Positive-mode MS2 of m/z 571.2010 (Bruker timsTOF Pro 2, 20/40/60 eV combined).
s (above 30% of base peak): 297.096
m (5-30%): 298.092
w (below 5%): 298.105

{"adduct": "[2M+Na]+", "formula": "C13H14N4O3"}
